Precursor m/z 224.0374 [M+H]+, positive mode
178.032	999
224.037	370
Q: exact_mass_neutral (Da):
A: 223.0303
Q: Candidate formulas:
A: C10H9NO3S (-0.9 ppm), C8H3F2N5O (-2.0 ppm), C5H10ClN5OS (+3.0 ppm), C7H7F2NO5 (+4.0 ppm), C5H9F4NO2S (+5.0 ppm); 6 CHNOPSFCl formulas within 5 ppm
Q: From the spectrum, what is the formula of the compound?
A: C10H9NO3S
Q: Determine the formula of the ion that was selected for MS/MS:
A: C10H10NO3S+
Q: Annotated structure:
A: c1ccoc1-c1nc(CC(=O)O)sc1C
Q: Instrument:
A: Orbitrap ID-X
Q: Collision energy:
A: 20% (normalized)
